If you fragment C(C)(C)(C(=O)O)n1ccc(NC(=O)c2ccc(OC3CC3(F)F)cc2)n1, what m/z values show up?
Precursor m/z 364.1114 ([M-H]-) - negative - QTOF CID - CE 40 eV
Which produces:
s (above 30% of base peak): 93.0352 212.0537 228.0783 244.1106. m (5-30%): 108.0206 162.0563 201.0542 202.0616.
